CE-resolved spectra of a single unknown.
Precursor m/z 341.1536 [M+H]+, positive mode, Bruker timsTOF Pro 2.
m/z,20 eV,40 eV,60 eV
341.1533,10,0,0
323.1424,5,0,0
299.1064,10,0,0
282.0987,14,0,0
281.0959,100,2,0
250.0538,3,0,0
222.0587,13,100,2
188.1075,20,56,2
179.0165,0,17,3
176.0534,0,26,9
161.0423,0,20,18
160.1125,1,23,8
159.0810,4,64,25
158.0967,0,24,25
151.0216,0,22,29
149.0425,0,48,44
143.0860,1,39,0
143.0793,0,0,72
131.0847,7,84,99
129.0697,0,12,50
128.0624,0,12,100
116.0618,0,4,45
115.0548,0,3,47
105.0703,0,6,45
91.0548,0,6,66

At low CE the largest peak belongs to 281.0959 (C13H17N2O3S+); by high CE, 128.0624 (C10H8+) is largest.
Q: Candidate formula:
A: C16H24N2O4S
Q: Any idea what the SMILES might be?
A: Cc1ccc(C2CN(S(=O)(=O)N(C)C(C)C)CC2C(=O)O)cc1
